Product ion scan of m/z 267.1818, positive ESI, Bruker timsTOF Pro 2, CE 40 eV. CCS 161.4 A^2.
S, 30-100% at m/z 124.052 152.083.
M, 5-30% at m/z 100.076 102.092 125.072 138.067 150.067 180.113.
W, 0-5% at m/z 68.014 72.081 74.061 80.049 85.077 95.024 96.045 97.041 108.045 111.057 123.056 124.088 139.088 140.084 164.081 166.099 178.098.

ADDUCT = [M+H]+
NEUTRAL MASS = 266.1743
FORMULA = C13H22N4O2
RDBE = 5
GROUPS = alcohol; tertiary amine; aniline nitrogen; pyrimidine
SMILES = CCOc1cc(N2CCCN(CCO)CC2)ncn1
NAME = 2-[4-(6-ethoxypyrimidin-4-yl)-1,4-diazepan-1-yl]ethan-1-ol
